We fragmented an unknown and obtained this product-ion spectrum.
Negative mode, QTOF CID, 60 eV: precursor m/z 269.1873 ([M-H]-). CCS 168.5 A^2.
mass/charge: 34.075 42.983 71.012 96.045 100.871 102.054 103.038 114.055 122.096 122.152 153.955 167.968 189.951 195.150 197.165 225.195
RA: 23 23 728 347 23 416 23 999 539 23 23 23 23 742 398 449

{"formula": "C14H26N2O3", "smiles": "CC1CCCC(NC(=O)CN(C)C(C)C(=O)O)C1C"}
